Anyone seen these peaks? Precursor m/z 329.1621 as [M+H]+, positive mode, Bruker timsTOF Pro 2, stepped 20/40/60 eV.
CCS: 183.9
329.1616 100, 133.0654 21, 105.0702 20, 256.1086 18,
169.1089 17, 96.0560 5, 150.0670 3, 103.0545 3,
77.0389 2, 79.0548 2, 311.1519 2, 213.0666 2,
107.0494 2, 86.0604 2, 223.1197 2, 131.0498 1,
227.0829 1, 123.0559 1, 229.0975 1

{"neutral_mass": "328.1535", "candidate_formulas": "C17H20N4O3 (+3.9 ppm), C14H30ClO4P (-6.7 ppm), C11H21N8O2P (+7.1 ppm), C14H22ClFN6 (-9.2 ppm); 43 CHNOPSFCl formulas within 10 ppm", "formula": "C17H20N4O3", "precursor_ion": "C17H21N4O3+", "smiles": "CN(C)C(=O)Cn1cc(NC(=O)C2COc3ccccc3C2)cn1"}
